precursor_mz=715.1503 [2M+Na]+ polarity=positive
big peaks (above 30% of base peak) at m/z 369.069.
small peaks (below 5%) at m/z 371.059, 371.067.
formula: C14H16F2N2O4S
rdbe: 7
instrument: Bruker timsTOF Pro 2
collision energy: 40 eV
ccs: 247.2
